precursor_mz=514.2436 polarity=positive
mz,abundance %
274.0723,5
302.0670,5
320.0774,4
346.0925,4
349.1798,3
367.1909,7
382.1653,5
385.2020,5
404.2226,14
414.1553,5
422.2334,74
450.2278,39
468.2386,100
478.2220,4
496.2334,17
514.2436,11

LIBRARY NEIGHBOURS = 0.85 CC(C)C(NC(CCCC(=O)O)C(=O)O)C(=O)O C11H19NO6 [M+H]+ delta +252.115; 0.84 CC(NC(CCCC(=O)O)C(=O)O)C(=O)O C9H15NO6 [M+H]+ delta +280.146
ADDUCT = [M+H]+
NEUTRAL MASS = 513.2363
CANDIDATE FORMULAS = C28H35NO8 (+0.1 ppm), C24H32ClN9O2 (-0.8 ppm), C21H41ClFN5O2S2 (-2.1 ppm), C21H38ClF2N5O3S (+2.2 ppm), C23H44ClNO5S2 (+2.7 ppm); 121 CHNOPSFCl formulas within 5 ppm
FORMULA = C28H35NO8
SMILES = CC(C)=CCCC1(C)Oc2cc3c(c4c2C2C(O4)C(C)(O)CCC21)CN(C(CCC(=O)O)C(=O)O)C3=O
INSTRUMENT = Orbitrap ID-X
COLLISION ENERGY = NCE 30
